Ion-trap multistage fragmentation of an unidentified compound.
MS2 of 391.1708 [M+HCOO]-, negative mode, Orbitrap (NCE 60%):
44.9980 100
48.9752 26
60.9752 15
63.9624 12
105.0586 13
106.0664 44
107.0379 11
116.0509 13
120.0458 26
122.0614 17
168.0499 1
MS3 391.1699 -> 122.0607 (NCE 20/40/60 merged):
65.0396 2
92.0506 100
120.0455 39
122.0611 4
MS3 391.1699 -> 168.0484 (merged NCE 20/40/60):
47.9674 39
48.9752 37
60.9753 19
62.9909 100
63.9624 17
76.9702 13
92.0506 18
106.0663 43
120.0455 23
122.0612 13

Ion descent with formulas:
C20H27N2O4S- -(C13H19NO3S)-> C7H8NO-
C20H27N2O4S- -(C12H17NO3)-> C8H10NOS-
Formula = C19H26N2O2S
Smiles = C[S+]([O-])Cc1ccccc1NC(=O)NC1CC2CC1C1CCCC21
